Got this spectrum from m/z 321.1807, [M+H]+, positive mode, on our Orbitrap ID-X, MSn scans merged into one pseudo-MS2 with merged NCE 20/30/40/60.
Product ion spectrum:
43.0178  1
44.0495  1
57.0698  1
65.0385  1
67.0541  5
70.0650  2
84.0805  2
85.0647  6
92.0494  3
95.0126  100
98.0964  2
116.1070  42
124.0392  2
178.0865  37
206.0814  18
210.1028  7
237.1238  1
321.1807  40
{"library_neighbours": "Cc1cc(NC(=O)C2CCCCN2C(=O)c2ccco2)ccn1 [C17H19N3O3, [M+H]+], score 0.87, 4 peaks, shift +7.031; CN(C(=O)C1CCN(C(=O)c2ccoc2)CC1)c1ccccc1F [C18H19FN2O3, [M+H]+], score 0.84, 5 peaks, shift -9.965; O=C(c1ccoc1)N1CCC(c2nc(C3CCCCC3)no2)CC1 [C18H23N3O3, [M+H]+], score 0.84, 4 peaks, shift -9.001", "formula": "C17H24N2O4", "fragments": "206.0814 C11H12NO3+; 178.0865 C10H12NO2+; 116.1070 C6H14NO+; 95.0126 C5H3O2+; 85.0647 C5H9O+; 67.0541 C5H7+", "diagnostic_ions": "84.0805 = tetrahydropyridinium (piperidine type)", "smiles": "CN(CC1CCCO1)C(=O)C1CCN(C(=O)c2ccoc2)CC1"}
